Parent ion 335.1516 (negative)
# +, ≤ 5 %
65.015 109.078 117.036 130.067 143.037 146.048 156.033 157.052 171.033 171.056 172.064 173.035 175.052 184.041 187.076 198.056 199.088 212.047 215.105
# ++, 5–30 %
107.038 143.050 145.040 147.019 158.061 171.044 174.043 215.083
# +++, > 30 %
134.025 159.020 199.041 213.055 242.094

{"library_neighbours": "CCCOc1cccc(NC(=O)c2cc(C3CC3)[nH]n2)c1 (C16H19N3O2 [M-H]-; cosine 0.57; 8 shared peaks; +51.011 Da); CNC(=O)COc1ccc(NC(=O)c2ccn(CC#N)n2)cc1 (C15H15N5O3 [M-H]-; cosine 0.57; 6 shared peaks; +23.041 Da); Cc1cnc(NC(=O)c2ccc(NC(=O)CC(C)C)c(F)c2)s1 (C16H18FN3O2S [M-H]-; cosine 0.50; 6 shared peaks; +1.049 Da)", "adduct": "[M-H]-", "candidate_formulas": "C19H20N4O2 (+0.7 ppm), C12H17FN10O (+5.3 ppm), C16H24N4O2S (-9.3 ppm), C11H21FN6O5 (+9.3 ppm); 44 CHNOPSFCl formulas within 10 ppm", "formula": "C19H20N4O2", "smiles": "CCCc1cc(C(=O)Nc2cccc(OCc3ccncc3)c2)[nH]n1", "instrument": "Bruker timsTOF Pro 2", "collision_energy": "60 eV", "ccs": "194.2"}
